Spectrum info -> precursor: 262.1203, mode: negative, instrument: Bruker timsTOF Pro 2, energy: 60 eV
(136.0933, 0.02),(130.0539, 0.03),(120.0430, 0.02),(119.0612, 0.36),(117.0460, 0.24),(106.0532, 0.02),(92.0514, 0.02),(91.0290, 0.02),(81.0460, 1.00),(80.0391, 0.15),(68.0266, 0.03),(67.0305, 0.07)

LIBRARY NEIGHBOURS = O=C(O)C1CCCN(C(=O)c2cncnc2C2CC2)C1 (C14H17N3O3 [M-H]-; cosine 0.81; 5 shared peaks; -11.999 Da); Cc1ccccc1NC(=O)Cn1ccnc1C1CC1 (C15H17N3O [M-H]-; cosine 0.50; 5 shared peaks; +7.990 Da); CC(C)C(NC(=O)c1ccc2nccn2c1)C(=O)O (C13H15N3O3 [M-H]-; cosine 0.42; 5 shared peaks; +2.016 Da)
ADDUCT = [M-H]-
CANDIDATE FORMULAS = C13H17N3O3 (+2.2 ppm), C7H18N7O2P (+6.1 ppm), C13H20ClF2N (+8.9 ppm); 11 CHNOPSFCl formulas within 10 ppm
FORMULA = C13H17N3O3
FRAGMENTS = 119.0612 C7H7N2-; 117.0460 C7H5N2-; 81.0460 C4H5N2-; 80.0391 C4H4N2-; 67.0305 C3H3N2-
RDBE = 7
SMILES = Cn1cncc1C1C(C(=O)O)CCC(=O)N1C1CC1
NAME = rac-(2R,3R)-1-cyclopropyl-2-(1-methyl-1H-imidazol-5-yl)-6-oxopiperidine-3-carboxylic acid
